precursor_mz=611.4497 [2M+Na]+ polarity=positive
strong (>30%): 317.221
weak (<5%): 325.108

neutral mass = 294.2307
formula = C17H30N2O2
fragments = 317.221 C17H30N2NaO2+
instrument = Bruker timsTOF Pro 2
collision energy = 20 eV
ccs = 261.9
